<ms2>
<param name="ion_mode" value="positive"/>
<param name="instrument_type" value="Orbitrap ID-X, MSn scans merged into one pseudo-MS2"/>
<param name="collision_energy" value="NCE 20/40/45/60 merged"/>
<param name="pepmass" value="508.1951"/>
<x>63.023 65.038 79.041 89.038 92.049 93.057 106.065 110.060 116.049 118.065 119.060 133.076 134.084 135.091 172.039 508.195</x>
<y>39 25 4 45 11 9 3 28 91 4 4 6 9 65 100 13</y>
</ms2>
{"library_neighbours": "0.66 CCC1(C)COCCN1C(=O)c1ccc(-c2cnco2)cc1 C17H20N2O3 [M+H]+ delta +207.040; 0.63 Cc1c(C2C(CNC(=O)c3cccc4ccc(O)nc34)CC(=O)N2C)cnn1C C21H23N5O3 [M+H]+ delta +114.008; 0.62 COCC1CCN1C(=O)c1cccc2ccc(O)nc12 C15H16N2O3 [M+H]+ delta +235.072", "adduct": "[M+H]+", "candidate_formulas": "C27H32F3NOS2 (+0.2 ppm), C27H24F3N5O2 (-0.8 ppm), C14H31F6N7O2S2 (-1.3 ppm), C18H30ClF4N5O5 (+1.3 ppm), C32H29NO3S (+2.0 ppm); 157 CHNOPSFCl formulas within 5 ppm", "formula": "C27H24F3N5O2", "rdbe": "17", "name": "SPHINX31", "smiles": "O=C(Nc1cc(C(F)(F)F)ccc1N1CCN(Cc2ccccn2)CC1)c1ccc(-c2ccncc2)o1"}
